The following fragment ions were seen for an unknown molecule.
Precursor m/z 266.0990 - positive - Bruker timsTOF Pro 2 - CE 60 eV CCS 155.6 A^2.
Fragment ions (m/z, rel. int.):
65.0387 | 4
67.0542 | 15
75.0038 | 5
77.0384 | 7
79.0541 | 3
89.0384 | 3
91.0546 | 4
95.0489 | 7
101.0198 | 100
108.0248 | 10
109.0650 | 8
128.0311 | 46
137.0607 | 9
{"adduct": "[M+H]+", "neutral_mass": "265.0914", "fragments": "128.0311 C6H4F2N+; 108.0248 C6H3FN+; 67.0542 C5H7+", "formula": "C14H13F2NO2", "groups": "amide; benzene ring; furan; aryl fluoride", "smiles": "Cc1oc(C)c(C(=O)Nc2ccc(F)cc2F)c1C"}
